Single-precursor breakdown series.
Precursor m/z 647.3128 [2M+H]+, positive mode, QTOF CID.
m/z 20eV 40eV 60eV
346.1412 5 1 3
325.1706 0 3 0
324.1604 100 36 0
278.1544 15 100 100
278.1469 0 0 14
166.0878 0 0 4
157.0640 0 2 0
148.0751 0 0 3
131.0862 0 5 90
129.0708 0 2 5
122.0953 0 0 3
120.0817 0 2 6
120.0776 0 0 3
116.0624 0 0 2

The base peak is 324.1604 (C20H22NO3+) when the collision energy is low and 278.1544 (C19H20NO+) when it is high.
Annotate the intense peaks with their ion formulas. 324.1604 C20H22NO3+, 278.1544 C19H20NO+, 131.0862 C10H11+. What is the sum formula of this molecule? C20H21NO3. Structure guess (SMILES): N(C(=O)Cc1ccc2c(c1)CCC2)c1cccc(C(C)C(=O)O)c1.
